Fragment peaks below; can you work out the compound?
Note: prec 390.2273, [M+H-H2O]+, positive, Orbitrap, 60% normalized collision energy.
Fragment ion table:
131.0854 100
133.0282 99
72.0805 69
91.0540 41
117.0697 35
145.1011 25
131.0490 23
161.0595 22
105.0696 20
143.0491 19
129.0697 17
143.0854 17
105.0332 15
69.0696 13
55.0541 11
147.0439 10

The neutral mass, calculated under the [M+H-H2O]+ assumption, is 390.2273 + 17.0033 = 407.2306 Da.
5 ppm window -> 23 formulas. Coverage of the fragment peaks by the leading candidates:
C22H33NO6 -0.5 ppm, 100%
C23H34FNO2S +2.8 ppm, 75%
C23H29N5O2 -3.8 ppm, 75%
C23H29N5O2 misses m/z 133.0282; C22H33NO6 gets it as C8H5O2+.
Going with C22H33NO6 here - most fragments fit it, -0.5 ppm off, RDBE 7.
Explained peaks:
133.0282 C8H5O2+, loss of C14H27NO3
131.0854 C10H11+, loss of C12H21NO5
117.0697 C9H9+, loss of C13H23NO5
91.0540 C7H7+, loss of C15H25NO5
72.0805 C4H10N+, loss of C18H22O5; valine immonium
Fragment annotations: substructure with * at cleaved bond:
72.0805 *NC(*)C(C)C
What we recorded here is Berkedrimane B, with formula C22H33NO6 and SMILES CC(=O)NC(C(=O)OC1CCC(C)(C)C2CC=C3C(=O)OCC3(O)C12C)C(C)C.
What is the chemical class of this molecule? Organoheterocyclic compounds > Naphthofurans
Name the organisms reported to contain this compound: Penicillium solitum
